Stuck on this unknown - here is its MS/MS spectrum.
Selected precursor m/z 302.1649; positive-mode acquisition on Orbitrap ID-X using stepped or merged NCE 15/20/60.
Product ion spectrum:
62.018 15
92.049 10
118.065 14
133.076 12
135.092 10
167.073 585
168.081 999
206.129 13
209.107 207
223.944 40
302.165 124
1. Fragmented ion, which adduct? [M+H]+
2. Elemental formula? C20H19N3
3. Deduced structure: CC(=NN(c1ccccc1)c1ccccc1)c1ccc(N)cc1
